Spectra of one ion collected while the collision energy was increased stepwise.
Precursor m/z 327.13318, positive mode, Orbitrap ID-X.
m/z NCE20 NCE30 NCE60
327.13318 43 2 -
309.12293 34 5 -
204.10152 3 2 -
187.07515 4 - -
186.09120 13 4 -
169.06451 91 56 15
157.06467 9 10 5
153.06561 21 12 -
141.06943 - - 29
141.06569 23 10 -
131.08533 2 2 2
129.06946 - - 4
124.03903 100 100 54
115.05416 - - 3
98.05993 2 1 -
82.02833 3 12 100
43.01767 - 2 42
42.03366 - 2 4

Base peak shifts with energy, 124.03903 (C6H6NO2+) first, then 82.02833 (C4H4NO+) at the top of the ramp.
What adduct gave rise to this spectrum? [M+H]+
Assigned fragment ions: 309.12293 C18H17N2O3+; 186.09120 C12H12NO+; 169.06451 C12H9O+; 153.06561 C7H9N2O2+; 141.06943 C11H9+; 141.06569 C6H9N2O2+; 124.03903 C6H6NO2+; 82.02833 C4H4NO+
Which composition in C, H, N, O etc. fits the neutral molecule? C18H18N2O4
Putative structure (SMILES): c1(C)onc(C)c1C(=O)N1CCC2(CC1)OC(=O)c1ccccc12
